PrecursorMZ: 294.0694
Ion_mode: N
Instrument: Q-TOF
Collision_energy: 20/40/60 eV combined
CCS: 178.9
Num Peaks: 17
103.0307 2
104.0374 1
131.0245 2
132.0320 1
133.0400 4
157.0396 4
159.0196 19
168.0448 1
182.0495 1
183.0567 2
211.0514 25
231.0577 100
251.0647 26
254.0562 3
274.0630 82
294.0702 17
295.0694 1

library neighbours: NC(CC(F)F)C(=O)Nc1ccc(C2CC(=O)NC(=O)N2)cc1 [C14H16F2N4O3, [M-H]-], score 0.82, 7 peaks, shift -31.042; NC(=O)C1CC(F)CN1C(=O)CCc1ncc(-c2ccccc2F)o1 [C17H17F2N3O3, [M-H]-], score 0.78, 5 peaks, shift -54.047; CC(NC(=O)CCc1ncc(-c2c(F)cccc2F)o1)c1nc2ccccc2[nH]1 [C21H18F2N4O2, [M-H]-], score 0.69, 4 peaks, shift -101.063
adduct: [M-H]-
candidate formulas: C13H11F2N3O3 (-0.6 ppm), C15H15ClFNO2 (-2.9 ppm), C9H18N3O4PS (+3.8 ppm); 41 CHNOPSFCl formulas within 10 ppm
formula: C13H11F2N3O3
smiles: c1c(NC(=O)C2CC(F)(F)C2)ccc2oc(C(N)=O)nc12
name: 5-(3,3-difluorocyclobutaneamido)-1,3-benzoxazole-2-carboxamide
